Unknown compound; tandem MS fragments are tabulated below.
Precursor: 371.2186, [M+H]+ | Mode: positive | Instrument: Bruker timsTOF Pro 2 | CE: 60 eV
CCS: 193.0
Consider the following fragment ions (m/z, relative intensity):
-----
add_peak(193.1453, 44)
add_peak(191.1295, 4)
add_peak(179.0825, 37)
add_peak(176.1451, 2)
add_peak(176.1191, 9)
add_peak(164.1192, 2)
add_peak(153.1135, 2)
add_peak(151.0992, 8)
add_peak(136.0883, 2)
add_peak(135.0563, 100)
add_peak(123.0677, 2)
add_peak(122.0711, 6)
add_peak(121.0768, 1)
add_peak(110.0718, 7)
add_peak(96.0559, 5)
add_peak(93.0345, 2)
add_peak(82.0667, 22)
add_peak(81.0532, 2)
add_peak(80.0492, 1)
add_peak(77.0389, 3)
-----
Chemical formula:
C19H26N6O2
Groups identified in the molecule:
amide; piperidine; pyrazole
Elucidated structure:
CC1Cc2c(C(=O)N3CCC(c4nncn4C4CC4)CC3)n[nH]c2C(C)O1
